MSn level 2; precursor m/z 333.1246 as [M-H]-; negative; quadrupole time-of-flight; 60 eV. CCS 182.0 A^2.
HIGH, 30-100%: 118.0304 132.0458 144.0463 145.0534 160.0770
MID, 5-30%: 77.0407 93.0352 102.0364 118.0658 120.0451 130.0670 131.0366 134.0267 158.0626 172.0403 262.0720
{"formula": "C20H18N2O3", "rdbe": "13", "smiles": "C1C(=O)Nc2cc(CC(=O)N3CC4(CC4)Oc4ccccc43)ccc21", "name": "6-(2-{3,4-dihydrospiro[1,4-benzoxazine-2,1'-cyclopropan]-4-yl}-2-oxoethyl)-2,3-dihydro-1H-indol-2-one"}
